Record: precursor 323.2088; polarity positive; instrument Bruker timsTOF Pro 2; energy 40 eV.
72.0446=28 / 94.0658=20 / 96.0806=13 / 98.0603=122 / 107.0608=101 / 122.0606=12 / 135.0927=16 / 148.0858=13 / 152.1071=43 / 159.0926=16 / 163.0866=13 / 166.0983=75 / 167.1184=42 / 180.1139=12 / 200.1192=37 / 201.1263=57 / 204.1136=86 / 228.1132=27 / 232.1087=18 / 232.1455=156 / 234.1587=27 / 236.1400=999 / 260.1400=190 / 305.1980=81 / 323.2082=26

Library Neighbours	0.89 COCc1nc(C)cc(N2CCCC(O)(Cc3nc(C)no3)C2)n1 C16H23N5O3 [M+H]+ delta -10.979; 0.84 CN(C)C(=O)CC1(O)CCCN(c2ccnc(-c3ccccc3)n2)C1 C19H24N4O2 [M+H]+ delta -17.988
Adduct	[M+H]+
Formula	C16H26N4O3
Fragments	305.1980 C16H25N4O2+; 260.1400 C14H18N3O2+; 236.1400 C12H18N3O2+; 232.1455 C13H18N3O+; 204.1136 C11H14N3O+; 166.0983 C8H12N3O+; 107.0608 C6H7N2+; 98.0603 C5H8NO+
Neutral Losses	H2O (water) to 305.1980
Rdbe	6
Smiles	COCc1nc(C)cc(N2CCCC(O)(CC(=O)N(C)C)C2)n1
